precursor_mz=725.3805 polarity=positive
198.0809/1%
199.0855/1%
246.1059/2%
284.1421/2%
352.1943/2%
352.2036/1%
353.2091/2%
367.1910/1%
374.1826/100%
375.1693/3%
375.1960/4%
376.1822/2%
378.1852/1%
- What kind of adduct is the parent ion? [2M+Na]+
- Assigned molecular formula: C21H25N3O2
- What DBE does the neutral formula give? 11
- What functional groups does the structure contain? amide; lactam; aniline nitrogen; benzene ring
- Translate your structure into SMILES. CC(Nc1ccc(N2CCCC2=O)cc1)C(=O)N(C)Cc1ccccc1
- MS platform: Bruker timsTOF Pro 2
- Collision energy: stepped 20/40/60 eV
- CCS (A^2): 262.5
